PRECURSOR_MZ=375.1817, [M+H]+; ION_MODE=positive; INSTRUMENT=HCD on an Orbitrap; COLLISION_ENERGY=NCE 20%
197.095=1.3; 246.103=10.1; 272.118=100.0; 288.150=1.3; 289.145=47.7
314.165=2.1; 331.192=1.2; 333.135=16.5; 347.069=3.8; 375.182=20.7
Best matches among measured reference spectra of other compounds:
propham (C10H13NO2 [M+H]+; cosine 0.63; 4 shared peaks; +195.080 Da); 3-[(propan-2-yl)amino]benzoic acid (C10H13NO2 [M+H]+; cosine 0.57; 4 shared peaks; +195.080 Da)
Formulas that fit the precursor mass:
C22H22N4O2 (+0.4 ppm), C15H27F4N2O2P (-0.5 ppm), C12H31N4O5PS (-2.3 ppm), C12H28F2N6OS2 (+2.7 ppm), C20H27N2O3P (-4.0 ppm); 41 CHNOPSFCl formulas within 5 ppm
Write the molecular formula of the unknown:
C22H22N4O2
State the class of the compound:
N-alkylindoles
In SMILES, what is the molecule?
c12c(c3cc(C#N)ccc3n1Cc1ccccn1)CC(NC(=O)OC(C)C)C2
